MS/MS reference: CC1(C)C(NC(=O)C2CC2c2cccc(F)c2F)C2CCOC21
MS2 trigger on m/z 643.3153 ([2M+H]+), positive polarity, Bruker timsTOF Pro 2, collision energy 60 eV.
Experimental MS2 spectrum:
m/z	Relative intensity	ion
79.054	29	C6H7+
83.086	39	C6H11+
97.064	101	C6H9O+
107.085	37	C8H11+
125.097	315	C8H13O+
163.034	46	C10H5F2+
181.046	1000	C10H7F2O+
198.072	127	C10H10F2NO+
